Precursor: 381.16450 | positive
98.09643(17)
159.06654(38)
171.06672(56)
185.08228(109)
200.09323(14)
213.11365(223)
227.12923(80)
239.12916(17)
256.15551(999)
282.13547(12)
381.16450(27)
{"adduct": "[M+H]+", "formula": "C17H19F3N6O", "precursor_ion": "C17H20F3N6O+", "rdbe": "10", "groups": "urea, pyrrolidine, imidazole, trifluoromethyl", "smiles": "CCC1CN(C(=O)NCC(F)(F)F)CC1c1cnc2cnc3[nH]ccc3n12", "name": "Upadacitinib", "instrument": "Orbitrap ID-X", "collision_energy": "NCE 45%"}
